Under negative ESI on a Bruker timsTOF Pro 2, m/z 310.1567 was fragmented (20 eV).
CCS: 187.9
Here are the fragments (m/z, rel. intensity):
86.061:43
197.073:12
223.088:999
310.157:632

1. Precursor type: [M-H]-
2. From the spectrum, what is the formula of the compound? C18H21N3O2
3. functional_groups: amide, benzene ring, pyridine
4. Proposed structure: CC(C)C(=O)NC(C)c1ccc(NC(=O)c2ccncc2)cc1
